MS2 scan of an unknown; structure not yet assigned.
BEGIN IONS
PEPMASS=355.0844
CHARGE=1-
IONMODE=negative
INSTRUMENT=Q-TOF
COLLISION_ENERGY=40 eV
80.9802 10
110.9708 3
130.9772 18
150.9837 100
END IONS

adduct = [M-H]-
formula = C15H15F3N4OS
name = N-{[1-(pyridazin-3-yl)pyrrolidin-2-yl]methyl}-4-(trifluoromethyl)thiophene-3-carboxamide
smiles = O=C(NCC1CCCN1c1cccnn1)c1cscc1C(F)(F)F
